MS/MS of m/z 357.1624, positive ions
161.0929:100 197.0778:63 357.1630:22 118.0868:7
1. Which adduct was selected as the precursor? [M+H]+
2. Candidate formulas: C17H22F2N2O4 (+1.0 ppm), C11H24N4O9 (+2.2 ppm), C14H22FN6O2P (+7.1 ppm), C23H20N2O2 (+7.4 ppm), C11H21N10O2P (-9.9 ppm); 70 CHNOPSFCl formulas within 10 ppm
3. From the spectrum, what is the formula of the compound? C17H22F2N2O4
4. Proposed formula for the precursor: C17H23F2N2O4+
5. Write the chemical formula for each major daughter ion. 197.0778 C11H11F2O+, 161.0929 C6H13N2O3+, 118.0868 C5H12NO2+
6. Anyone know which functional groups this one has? alcohol, urea, benzene ring
7. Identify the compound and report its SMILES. C(O)C1(CNC(=O)NC2CCCc3cc(OC(F)F)ccc32)COC1
8. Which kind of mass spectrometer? Bruker timsTOF Pro 2
9. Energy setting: 20 eV
10. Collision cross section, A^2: 178.5
